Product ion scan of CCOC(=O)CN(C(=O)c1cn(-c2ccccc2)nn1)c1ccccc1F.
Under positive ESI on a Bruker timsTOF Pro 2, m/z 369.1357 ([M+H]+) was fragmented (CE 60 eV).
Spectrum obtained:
77.039:100[C6H5+] 116.050:74 89.039:56 104.050:56[C7H6N+] 136.056:30[C8H7FN+] 109.045:23[C7H6F+] 219.091:15 218.084:14
CCS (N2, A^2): 187.3
